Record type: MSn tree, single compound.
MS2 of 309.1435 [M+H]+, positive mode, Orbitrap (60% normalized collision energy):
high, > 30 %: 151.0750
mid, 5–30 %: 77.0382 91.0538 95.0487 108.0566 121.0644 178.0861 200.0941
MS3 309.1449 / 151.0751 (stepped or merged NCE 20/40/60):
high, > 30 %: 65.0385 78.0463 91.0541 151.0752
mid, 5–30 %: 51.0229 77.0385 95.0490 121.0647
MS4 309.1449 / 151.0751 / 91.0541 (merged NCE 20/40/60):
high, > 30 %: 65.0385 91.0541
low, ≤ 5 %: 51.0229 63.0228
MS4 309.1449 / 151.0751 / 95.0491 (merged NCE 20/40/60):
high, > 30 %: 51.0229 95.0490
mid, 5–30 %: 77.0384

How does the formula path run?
C15H21N2O5+, minus C6H10N2O3 gives C9H11O2+, minus C2H4O2 gives C7H7+
C15H21N2O5+, minus C6H10N2O3 gives C9H11O2+, minus C3H4O gives C6H7O+
formula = C15H20N2O5
smiles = COc1cc(CN2CCNC(=O)C2CC(=O)O)cc(OC)c1
